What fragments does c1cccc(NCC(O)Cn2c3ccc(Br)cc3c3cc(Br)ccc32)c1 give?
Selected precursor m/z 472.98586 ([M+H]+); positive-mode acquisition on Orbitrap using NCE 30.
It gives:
Small, 0-5%: 118.06502 / 281.99210 / 472.98560
Medium, 5-30%: 94.06512 / 136.07573 / 150.09135 / 244.98366 / 257.99145 / 258.99933 / 282.99948 / 284.00693 / 301.01004 / 361.91751
Large, 30-100%: 106.06510 / 132.08080 / 335.90188
